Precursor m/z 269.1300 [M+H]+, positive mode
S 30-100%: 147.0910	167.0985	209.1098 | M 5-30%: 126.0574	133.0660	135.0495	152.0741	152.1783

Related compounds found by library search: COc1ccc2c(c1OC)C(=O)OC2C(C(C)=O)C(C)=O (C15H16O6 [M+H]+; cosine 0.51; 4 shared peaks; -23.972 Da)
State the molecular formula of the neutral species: C13H17FN2O3
Structure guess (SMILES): CCC(Nc1ccc(F)c(NC(C)=O)c1)C(=O)OC
Instrument: Bruker timsTOF Pro 2
Which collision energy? 40 eV
CCS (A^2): 160.8
